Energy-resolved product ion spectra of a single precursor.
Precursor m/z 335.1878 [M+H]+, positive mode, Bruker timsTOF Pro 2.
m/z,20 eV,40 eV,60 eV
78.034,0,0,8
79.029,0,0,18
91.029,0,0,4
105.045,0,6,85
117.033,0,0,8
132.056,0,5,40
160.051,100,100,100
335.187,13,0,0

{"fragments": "160.051 C8H6N3O+; 132.056 C7H6N3+", "formula": "C20H22N4O", "smiles": "Cc1ccccc1C1CC(C)N(C(=O)c2c(C)nn3cccnc23)C1"}
